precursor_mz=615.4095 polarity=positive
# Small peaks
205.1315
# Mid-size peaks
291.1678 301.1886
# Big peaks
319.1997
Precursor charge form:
[2M+Na]+
Monoisotopic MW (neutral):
296.2100
Write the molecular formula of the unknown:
C16H28N2O3
Fragment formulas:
319.1997 C16H28N2NaO3+; 301.1886 C16H26N2NaO2+; 291.1678 C14H24N2NaO3+
SMILES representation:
CN(CC(O)CNC(=O)C1(C)CCC1)C(=O)C1(C)CCC1
Instrument:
Bruker timsTOF Pro 2
CE:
60 eV
Collision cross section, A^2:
247.5
